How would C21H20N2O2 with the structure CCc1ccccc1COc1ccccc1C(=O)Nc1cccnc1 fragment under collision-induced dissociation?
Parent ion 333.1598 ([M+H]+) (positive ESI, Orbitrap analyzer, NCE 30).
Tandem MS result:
95.0600 11 [C5H7N2+] / 119.0853 12 [C9H11+] / 121.0394 73 [C6H5N2O+] / 213.0661 2 [C12H9N2O2+] / 213.1389 16 / 214.0739 100 [C12H10N2O2+] / 333.1607 3 [C21H21N2O2+]
